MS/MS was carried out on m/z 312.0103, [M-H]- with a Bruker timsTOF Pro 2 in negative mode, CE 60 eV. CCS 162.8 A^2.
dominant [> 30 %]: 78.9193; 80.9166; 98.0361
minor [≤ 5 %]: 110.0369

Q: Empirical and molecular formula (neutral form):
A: C10H12BrN5O2
Q: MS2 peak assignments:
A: 110.0369 C4H4N3O-, 98.0361 C3H4N3O-, 78.9193 Br-
Q: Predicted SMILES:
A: Cn1cc(Br)cc1C(=O)NCCc1n[nH]c(=O)[nH]1
